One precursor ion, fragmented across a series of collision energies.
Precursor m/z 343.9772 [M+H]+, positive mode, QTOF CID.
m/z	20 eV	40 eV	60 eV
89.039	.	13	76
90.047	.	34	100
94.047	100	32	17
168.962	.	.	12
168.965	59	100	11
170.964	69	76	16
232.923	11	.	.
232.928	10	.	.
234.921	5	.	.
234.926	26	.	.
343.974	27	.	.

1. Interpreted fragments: 94.047 C3H6F2N+; 89.039 C7H5+
2. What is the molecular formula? C10H12BrF2NO3S
3. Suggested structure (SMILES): Cc1c(Br)cccc1S(=O)(=O)NCC(F)(F)CO
